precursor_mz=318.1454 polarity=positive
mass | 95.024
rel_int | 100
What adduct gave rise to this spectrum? [M+H]+
Which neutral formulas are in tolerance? C16H19N3O4 (+1.8 ppm), C9H16F5N7 (-1.9 ppm), C12H23F3NO3P (+4.3 ppm), C11H25F2N3OS2 (-8.2 ppm), C10H24ClN3O6 (+8.7 ppm); 41 CHNOPSFCl formulas within 10 ppm
Best-fit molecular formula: C16H19N3O4
Precursor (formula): C16H20N3O4+
Exercise: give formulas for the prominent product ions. 95.024 C4H3N2O+
Annotated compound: 2-{3-methyl-4-[1-(propan-2-yl)-1H-pyrazole-3-amido]phenoxy}acetic acid
Proposed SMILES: Cc1cc(OCC(=O)O)ccc1NC(=O)c1ccn(C(C)C)n1
Which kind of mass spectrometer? Bruker timsTOF Pro 2
Which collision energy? 60 eV
Collision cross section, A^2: 181.3
